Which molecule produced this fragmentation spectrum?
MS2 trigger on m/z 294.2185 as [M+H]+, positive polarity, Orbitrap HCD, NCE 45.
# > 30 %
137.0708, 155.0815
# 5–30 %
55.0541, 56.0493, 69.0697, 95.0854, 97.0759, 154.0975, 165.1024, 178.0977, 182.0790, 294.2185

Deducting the [M+H]+ adduct from the precursor gives 294.2185 - 1.0073 = 293.2112 Da.
Candidates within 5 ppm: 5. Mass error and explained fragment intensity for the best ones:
C9H27N9S +0.7 ppm, 24%
C13H28FN3O3 -0.8 ppm, 13%
C14H32NO3P -2.6 ppm, 13%
C16H27N3O2 +3.1 ppm, 91%
Peak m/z 137.0708 is consistent with C7H9N2O+, a subformula of C16H27N3O2 but not of C9H27N9S.
Selected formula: C16H27N3O2 (error +3.1 ppm, RDBE 5).
Assign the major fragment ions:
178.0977 C9H12N3O+, loss of C7H16O
154.0975 C7H12N3O+, loss of C9H16O
137.0708 C7H9N2O+, loss of C9H19NO
95.0854 C7H11+, loss of C9H17N3O2
55.0541 C4H7+, loss of C12H21N3O2
Assign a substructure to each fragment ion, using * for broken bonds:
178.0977 *NC(=O)c1cc(C(C)C)nn1CC
154.0975 *NC(=O)c1cc(C(C)C)nn1*
137.0708 *C(=O)c1cc(C(C)C)nn1*
55.0541 *CC(*)(C)C
The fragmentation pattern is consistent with CCn1nc(C(C)C)cc1C(=O)NC1CCOC(C)(C)C1, formula C16H27N3O2.
